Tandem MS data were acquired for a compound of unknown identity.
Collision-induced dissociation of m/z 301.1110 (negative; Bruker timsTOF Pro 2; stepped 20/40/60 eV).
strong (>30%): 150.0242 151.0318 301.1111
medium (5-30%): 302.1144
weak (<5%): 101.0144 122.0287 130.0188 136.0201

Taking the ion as [M-H]-, the neutral mass is 301.1110 + 1.0073 = 302.1183 Da.
42 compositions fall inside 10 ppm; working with C15H15FN4O2 (+1.2 ppm; RDBE 10).
Fragment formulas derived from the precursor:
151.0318 C7H4FN2O-, loss of C8H10N2O
150.0242 C7H3FN2O-, loss of C8H11N2O
Fragment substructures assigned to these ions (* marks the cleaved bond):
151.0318 *Nc1nc2cc(F)ccc2o1
150.0242 *Nc1nc2cc(F)ccc2o1
The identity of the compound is Cn1ccnc1C1OCCC1Nc1nc2cc(F)ccc2o1, formula C15H15FN4O2.
